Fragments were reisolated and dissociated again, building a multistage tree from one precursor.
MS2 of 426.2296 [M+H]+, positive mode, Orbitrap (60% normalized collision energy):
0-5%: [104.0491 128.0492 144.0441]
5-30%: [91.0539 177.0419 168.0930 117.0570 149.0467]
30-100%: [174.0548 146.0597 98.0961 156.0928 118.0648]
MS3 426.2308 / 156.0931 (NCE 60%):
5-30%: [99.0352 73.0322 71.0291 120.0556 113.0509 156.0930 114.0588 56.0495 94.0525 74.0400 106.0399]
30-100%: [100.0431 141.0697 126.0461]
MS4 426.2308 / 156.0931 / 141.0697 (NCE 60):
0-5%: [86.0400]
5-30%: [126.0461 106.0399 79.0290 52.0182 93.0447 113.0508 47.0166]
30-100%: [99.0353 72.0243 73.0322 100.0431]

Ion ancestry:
C23H29FN5O2+, minus C16H18N2O2 gives C7H11FN3+, minus CH3 gives C6H8FN3+
Empirical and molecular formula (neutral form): C23H28FN5O2. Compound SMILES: CCc1ncnc(N(C)CC2CCN(C(=O)c3[nH]c4ccccc4c3OC)CC2)c1F.
